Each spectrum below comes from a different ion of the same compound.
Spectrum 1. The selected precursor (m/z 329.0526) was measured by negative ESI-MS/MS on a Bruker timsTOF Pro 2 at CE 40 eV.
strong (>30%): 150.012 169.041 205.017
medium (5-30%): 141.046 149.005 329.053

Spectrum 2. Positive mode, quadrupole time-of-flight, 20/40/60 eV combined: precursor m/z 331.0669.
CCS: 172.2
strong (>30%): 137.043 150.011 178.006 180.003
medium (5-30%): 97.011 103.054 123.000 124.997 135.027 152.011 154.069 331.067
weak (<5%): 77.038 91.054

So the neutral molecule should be 330.0599 from 329.0526 as [M-H]-; 330.0596 from 331.0669 as [M+H]+.
1. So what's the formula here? C17H15ClN2OS
2. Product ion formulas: from the [M+H]+ precursor, 178.006 C9H5ClNO+, 154.069 C8H12NS+, 150.011 C8H5ClN+, 137.043 C8H9S+, 97.011 C5H5S+
3. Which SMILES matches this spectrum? O=C(c1[nH]c2ccccc2c1Cl)N1CC(Cc2ccsc2)C1
